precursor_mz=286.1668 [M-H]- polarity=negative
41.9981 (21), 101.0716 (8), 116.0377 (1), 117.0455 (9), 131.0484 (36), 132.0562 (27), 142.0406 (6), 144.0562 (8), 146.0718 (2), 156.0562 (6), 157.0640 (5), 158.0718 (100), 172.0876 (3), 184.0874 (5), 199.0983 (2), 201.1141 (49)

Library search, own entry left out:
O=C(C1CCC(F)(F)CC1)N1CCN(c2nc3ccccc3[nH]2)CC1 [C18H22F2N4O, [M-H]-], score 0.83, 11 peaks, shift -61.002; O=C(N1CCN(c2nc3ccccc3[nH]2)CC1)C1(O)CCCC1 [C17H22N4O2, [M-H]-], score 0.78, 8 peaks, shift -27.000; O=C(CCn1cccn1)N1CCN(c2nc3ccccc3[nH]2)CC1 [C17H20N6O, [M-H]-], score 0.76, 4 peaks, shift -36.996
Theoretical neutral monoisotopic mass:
287.1746
What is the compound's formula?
C15H21N5O
Looking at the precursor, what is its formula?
C15H20N5O-
Marker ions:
41.9981 = cyanate
Proposed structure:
CN(C)CC(=O)N1CCN(c2cccc3[nH]cnc23)CC1
MS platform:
Orbitrap ID-X
Collision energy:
NCE 60%
